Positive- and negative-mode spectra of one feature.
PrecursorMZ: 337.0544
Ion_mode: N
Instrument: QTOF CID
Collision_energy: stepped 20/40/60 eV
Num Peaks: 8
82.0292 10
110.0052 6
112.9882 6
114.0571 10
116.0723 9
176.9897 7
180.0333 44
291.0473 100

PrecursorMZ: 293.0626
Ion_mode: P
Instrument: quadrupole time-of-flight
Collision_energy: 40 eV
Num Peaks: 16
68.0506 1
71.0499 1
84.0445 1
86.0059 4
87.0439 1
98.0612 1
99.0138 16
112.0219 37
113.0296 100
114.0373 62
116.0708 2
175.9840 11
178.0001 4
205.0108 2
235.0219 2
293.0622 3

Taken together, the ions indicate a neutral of 292.0562 from 337.0544 as [M+HCOO]-, 292.0553 from 293.0626 as [M+H]+.
Top-ranked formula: C10H16N2O4S2. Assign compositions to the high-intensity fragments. from the [M+HCOO]- precursor, 291.0473 C10H15N2O4S2-; 180.0333 C5H10NO4S-; 116.0723 C5H10NO2-; 114.0571 C5H8NO2-; 82.0292 C4H4NO-. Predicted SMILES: CCc1ncc(S(=O)(=O)N2CC(O)C(OC)C2)s1.
